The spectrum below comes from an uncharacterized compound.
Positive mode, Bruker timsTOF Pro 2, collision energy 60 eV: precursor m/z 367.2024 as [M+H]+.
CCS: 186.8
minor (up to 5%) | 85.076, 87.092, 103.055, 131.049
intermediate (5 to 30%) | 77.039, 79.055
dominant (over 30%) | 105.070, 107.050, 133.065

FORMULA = C22H26N2O3
SMILES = C1COc2ccccc2C1CC(=O)N1CCN(Cc2cccc(O)c2)CC1
